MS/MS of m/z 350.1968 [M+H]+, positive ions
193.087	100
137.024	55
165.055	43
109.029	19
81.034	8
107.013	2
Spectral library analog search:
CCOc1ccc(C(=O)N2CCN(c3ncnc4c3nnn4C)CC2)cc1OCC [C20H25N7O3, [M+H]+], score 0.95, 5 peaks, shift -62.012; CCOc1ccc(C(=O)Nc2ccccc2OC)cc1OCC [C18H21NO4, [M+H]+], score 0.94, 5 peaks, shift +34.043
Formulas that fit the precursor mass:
C16H28FNO6 (-1.6 ppm), C19H27NO5 (+1.7 ppm), C17H32FNOS2 (-4.0 ppm), C17H24FN5O2 (-5.4 ppm), C19H28ClN3O (-7.4 ppm); 29 CHNOPSFCl formulas within 10 ppm
Candidate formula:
C19H27NO5
Major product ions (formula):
193.087 C11H13O3+, 165.055 C9H9O3+, 137.024 C7H5O3+, 109.029 C6H5O2+, 81.034 C5H5O+
Hydrogen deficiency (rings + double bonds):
7
Predicted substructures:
ester; amide; benzene ring
Proposed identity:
2-(azepan-1-yl)-2-oxoethyl 3,4-diethoxybenzoate
Can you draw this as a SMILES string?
CCOc1ccc(C(=O)OCC(=O)N2CCCCCC2)cc1OCC
Which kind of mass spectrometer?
Bruker timsTOF Pro 2
Which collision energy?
20/40/60 eV combined
CCS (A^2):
192.8
